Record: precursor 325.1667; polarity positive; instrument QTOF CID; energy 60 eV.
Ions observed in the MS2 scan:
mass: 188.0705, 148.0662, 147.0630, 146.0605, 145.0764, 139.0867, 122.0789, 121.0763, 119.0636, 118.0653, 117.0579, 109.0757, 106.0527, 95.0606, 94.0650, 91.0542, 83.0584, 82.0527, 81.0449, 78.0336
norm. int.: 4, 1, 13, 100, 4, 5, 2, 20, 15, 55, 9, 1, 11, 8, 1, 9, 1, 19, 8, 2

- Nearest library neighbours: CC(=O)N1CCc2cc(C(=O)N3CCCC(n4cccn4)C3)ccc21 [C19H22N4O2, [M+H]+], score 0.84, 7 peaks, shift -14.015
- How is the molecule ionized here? [M+H]+
- Molecular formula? C18H20N4O2
- Write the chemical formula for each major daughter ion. 146.0605 C9H8NO+; 121.0763 C7H9N2+; 118.0653 C8H8N+
- What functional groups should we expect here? amide, lactam, benzene ring, imidazole
- Structural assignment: O=C(NC1CCc2nccn2C1)C1CC(=O)N(c2ccccc2)C1
